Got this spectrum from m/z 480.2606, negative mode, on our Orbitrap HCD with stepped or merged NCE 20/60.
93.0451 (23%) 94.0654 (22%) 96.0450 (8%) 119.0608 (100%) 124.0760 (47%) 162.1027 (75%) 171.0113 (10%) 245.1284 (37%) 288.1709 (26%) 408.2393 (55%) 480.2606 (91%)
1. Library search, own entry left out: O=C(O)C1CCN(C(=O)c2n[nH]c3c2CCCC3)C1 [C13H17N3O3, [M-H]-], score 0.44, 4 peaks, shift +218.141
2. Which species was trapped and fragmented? [M-H]-
3. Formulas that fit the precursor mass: C20H36N9O3P (0.0 ppm), C25H39NO8 (+0.6 ppm), C26H35N5O4 (-2.1 ppm), C19H40N5O7P (+2.8 ppm), C18H36FN7O7 (+3.8 ppm); 55 CHNOPSFCl formulas within 5 ppm
4. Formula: C26H35N5O4
5. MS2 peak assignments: 408.2393 C23H30N5O2-; 162.1027 C9H12N3-; 119.0608 C7H7N2-
6. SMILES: CCOC(=O)c1[nH]c(C)c(C(=O)N2CCC(CC(=O)N3CCN(c4ccccn4)CC3)CC2)c1C
